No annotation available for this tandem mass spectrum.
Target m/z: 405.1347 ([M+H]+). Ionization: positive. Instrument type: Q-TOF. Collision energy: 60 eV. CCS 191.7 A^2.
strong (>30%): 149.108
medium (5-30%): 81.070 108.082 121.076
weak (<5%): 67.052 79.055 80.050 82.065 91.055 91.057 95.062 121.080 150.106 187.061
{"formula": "C17H20N6O4S", "smiles": "Cc1nc(CNS(=O)(=O)c2cnc3c(c2)c(=O)[nH]c(=O)n3C)c2n1CCCC2"}
